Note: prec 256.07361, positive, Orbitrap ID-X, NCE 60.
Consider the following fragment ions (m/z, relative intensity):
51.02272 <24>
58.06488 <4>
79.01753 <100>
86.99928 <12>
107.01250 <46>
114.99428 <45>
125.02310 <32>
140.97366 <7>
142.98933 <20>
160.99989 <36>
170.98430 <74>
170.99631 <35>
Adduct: [M+H]+
Formula: C12H14ClNO3
Smiles: CCOc1cc(C(=O)NC2CC2)cc(Cl)c1O
